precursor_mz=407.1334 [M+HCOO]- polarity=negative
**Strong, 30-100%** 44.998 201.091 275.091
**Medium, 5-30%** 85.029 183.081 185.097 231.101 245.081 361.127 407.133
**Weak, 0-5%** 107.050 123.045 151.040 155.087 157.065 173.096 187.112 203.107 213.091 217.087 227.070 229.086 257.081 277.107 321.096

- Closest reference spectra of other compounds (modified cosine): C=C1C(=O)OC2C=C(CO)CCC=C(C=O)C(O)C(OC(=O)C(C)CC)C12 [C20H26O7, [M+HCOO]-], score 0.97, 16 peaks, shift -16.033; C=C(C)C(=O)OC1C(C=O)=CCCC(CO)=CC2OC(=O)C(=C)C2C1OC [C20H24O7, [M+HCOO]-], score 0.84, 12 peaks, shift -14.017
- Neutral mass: 362.1366
- what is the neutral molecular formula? C19H22O7
- What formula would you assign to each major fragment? 275.091 C15H15O5-, 201.091 C13H13O2-, 44.998 CHO2-
- Classification: Lipids and lipid-like molecules > Prenol lipids > Terpene lactones
- Compound: Deacetylorientalide
- SMILES: C=C(C)C(=O)OC1C(O)C(C=O)=CCCC(CO)=CC2OC(=O)C(=C)C21
- Which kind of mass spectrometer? Orbitrap ID-X
- Collision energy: 15% (normalized)
